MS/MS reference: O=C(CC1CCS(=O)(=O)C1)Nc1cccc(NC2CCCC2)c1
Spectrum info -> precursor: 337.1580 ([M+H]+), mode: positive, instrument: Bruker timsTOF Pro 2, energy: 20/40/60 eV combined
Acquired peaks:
[337.159, 0.44] (C17H25N2O3S+);[269.096, 1.00] (C12H17N2O3S+);[251.086, 0.05] (C12H15N2O2S+);[177.139, 0.04] (C11H17N2+);[175.087, 0.21] (C10H11N2O+);[161.027, 0.53] (C6H9O3S+);[147.093, 0.05] (C9H11N2+);[133.032, 0.38] (C5H9O2S+);[109.077, 0.49] (C6H9N2+);[108.069, 0.02] (C6H8N2+);[92.050, 0.09] (C6H6N+)
